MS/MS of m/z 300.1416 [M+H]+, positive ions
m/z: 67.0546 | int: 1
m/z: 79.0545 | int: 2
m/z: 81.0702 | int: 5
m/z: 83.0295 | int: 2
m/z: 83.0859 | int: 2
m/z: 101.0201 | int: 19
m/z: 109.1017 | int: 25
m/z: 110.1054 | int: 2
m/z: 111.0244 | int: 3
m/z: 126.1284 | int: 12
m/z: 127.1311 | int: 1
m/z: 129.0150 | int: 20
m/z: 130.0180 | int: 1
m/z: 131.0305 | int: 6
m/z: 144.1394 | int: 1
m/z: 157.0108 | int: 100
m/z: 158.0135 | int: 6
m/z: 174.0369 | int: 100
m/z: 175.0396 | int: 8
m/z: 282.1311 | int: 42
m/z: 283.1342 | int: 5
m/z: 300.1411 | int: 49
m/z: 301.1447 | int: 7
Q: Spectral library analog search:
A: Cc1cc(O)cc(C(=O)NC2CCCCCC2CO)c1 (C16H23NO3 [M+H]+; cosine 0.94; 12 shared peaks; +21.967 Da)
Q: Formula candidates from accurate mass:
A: C10H17N7O4 (+0.4 ppm), C15H19F2NO3 (+3.4 ppm), C11H26NO4PS (+7.7 ppm); 26 CHNOPSFCl formulas within 10 ppm
Q: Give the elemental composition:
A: C15H19F2NO3
Q: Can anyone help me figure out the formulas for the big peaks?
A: 282.1311 C15H18F2NO2+; 174.0369 C7H6F2NO2+; 157.0108 C7H3F2O2+; 129.0150 C6H3F2O+; 109.1017 C8H13+
Q: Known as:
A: 3,5-difluoro-4-hydroxy-N-[2-(hydroxymethyl)cycloheptyl]benzamide
Q: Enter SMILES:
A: O=C(NC1CCCCCC1CO)c1cc(F)c(O)c(F)c1
Q: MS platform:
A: Bruker timsTOF Pro 2
Q: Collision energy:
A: 20/40/60 eV combined
Q: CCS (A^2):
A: 168.8
